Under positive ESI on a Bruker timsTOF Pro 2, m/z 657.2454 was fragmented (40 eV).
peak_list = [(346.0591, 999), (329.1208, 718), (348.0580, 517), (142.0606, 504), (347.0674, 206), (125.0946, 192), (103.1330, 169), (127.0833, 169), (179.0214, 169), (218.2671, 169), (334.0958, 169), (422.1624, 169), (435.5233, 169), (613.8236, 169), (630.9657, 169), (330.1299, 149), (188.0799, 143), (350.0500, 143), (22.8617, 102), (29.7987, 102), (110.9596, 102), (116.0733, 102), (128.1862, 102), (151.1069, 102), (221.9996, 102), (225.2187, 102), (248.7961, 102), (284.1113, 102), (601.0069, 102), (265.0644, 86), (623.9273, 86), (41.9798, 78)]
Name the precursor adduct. [2M+H]+
Neutral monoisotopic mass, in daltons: 328.1172
Top-ranked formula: C16H16N4O4
Annotate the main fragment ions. 142.0606 C5H8N3O2+
Tentative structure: n1(CC(=O)O)ccc(NC(=O)C2CC(=O)N(C)c3ccccc32)n1
